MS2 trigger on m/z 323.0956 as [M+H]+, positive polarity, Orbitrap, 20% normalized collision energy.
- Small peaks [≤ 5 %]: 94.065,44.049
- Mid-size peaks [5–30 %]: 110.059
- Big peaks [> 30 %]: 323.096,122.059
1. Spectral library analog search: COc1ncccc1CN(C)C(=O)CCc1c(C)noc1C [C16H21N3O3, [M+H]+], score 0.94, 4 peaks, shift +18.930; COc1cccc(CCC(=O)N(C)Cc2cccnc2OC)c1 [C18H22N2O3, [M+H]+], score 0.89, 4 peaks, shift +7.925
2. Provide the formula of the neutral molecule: C16H16ClFN2O2
3. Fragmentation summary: 122.059 C7H8NO+; 110.059 C6H8NO+; 94.065 C6H8N+
4. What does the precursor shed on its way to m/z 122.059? C9H9ClFNO
5. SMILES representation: COc1ncccc1CN(C)C(=O)Cc1c(F)cccc1Cl
6. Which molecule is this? 2-(2-CHLORO-6-FLUOROPHENYL)-N-[(2-METHOXYPYRIDIN-3-YL)METHYL]-N-METHYLACETAMIDE
